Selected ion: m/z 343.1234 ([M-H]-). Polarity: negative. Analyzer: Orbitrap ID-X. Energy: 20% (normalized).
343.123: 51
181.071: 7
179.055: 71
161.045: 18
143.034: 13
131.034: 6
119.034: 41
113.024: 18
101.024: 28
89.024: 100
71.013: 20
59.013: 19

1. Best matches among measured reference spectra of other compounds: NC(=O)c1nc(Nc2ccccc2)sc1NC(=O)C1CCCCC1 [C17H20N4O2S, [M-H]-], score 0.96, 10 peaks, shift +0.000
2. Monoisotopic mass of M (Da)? 344.1319
3. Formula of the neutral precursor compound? C12H24O11
4. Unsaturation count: 1
5. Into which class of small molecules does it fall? Fatty acyl glycosides
6. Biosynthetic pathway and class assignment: Carbohydrates; Saccharides
7. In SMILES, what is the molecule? OCC(O)C(O)C(OC1OC(CO)C(O)C(O)C1O)C(O)CO
8. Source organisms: Helianthus annuus
